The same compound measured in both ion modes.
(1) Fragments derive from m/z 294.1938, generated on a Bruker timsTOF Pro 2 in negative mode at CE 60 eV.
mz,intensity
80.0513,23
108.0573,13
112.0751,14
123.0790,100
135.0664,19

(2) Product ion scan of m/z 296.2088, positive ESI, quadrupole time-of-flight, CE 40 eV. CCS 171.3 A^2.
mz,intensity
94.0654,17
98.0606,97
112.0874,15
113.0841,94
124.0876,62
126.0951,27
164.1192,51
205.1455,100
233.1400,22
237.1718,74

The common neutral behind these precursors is 295.2011 from 294.1938 as [M-H]-; 295.2015 from 296.2088 as [M+H]+.
FORMULA: C14H25N5O2
FRAGMENTS: from the [M-H]- precursor, 135.0664 C6H7N4-, 112.0751 C6H10NO-, 108.0573 C5H6N3-, 80.0513 C5H6N-
SMILES: CNC(=O)C1(COC)CCCN1Cc1n[nH]c(C(C)C)n1
